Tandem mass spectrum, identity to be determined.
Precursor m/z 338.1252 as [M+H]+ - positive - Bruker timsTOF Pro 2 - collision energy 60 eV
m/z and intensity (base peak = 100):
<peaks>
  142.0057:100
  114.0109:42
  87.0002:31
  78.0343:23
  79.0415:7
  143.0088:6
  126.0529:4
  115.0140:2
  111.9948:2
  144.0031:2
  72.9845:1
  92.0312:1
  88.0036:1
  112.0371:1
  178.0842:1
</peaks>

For [M+H]+ the neutral molecule weighs 338.1252 - 1.0073 = 337.1179.
formula_candidates=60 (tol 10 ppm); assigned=C14H19ClF3N3O; error=+3.1 ppm; rdbe=5
The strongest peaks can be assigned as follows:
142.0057 C6H5ClNO+, loss of C8H15F3N2
126.0529 C4H7F3N+, loss of C10H13ClN2O
114.0109 C5H5ClN+, loss of C9H15F3N2O
78.0343 C5H4N+, loss of C9H16ClF3N2O
Fragment-to-structure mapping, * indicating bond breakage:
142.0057 *C(=O)c1cc(Cl)cn1C
114.0109 *c1cc(Cl)cn1C
78.0343 *c1cc(*)n(C)c1
Matched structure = 4-chloro-1-methyl-N-{[1-(2,2,2-trifluoroethyl)piperidin-3-yl]methyl}-1H-pyrrole-2-carboxamide, C14H19ClF3N3O, Cn1cc(Cl)cc1C(=O)NCC1CCCN(CC(F)(F)F)C1
